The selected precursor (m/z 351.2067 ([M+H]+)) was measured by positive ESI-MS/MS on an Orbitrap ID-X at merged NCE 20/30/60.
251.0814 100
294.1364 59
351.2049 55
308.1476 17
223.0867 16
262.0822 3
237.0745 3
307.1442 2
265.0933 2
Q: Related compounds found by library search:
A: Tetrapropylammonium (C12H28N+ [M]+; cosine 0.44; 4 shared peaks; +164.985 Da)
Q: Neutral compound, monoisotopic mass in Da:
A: 350.1994
Q: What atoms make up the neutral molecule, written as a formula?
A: C22H26N2O2
Q: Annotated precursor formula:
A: C22H27N2O2+
Q: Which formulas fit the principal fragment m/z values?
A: 294.1364 C18H18N2O2+; 251.0814 C15H11N2O2+; 223.0867 C14H11N2O+
Q: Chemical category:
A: Anthracenes / Anthraquinones
Q: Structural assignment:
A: CCCCNc1ccc(NCCCC)c2c1C(=O)c1ccccc1C2=O
Q: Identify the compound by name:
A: Solvent blue 35
